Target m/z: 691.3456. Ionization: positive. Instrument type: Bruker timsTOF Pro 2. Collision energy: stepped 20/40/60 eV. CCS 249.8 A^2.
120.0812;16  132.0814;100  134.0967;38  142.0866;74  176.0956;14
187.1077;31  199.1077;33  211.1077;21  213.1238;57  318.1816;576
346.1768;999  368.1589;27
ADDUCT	[2M+H]+
FORMULA	C18H23N3O4
FRAGMENTS	346.1768 C18H24N3O4+; 318.1816 C17H24N3O3+; 132.0814 C9H10N+
SMILES	O=C(O)CN1CCCCC(N2CCN(c3ccccc3)C(=O)C2)C1=O
